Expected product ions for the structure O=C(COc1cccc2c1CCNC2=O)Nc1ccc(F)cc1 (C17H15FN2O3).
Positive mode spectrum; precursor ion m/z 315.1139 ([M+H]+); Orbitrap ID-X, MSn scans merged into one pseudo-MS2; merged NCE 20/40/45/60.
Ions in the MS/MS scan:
51.023:53, 75.023:63 C6H3+, 77.038:55 C6H5+, 79.054:47 C6H7+, 83.029:103, 97.045:55 C6H6F+, 103.054:76 C8H7+, 105.070:161 C8H9+, 109.045:230 C7H6F+, 110.052:142,
121.065:56 C8H9O+, 124.055:342 C7H7FN+, 130.065:87 C9H8N+, 133.052:115 C8H7NO+, 133.065:142 C9H9O+, 152.050:70 C8H7FNO+, 161.047:117 C9H7NO2+, 162.055:109 C9H8NO2+, 176.070:402 C10H10NO2+, 315.114:999 C17H16FN2O3+
